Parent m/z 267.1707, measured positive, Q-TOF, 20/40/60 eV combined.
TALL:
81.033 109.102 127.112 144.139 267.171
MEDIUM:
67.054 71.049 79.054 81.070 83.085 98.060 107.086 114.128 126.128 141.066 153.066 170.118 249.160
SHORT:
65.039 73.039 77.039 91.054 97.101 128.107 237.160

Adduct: [M+H]+
Formula: C14H22N2O3
Fragments: 144.139 C8H18NO+; 127.112 C8H15O+; 109.102 C8H13+; 81.033 C5H5O+; 67.054 C5H7+
Groups: urea; furan
Smiles: C1CC(CNC(=O)NCc2ccoc2)C(C(C)C)O1
